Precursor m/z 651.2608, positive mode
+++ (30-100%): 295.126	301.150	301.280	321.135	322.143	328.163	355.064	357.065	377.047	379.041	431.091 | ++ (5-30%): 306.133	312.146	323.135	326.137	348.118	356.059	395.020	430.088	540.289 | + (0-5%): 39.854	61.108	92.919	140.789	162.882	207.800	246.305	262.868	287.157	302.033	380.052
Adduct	[2M+H]+
Formula	C12H21F2N3O3S
Rdbe	3
Instrument	Bruker timsTOF Pro 2
Collision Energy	20 eV
Ccs	234.8
